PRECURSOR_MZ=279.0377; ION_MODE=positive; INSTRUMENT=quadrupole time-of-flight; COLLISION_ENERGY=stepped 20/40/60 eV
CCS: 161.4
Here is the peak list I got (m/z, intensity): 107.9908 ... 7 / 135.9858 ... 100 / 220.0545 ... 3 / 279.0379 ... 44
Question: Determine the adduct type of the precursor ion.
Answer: [M+H]+
Question: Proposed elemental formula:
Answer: C11H10N4OS2
Question: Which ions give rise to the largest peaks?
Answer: 135.9858 C6H2NOS+, 107.9908 C5H2NS+
Question: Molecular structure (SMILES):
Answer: CCCc1nnc(NC(=O)c2sccc2C#N)s1
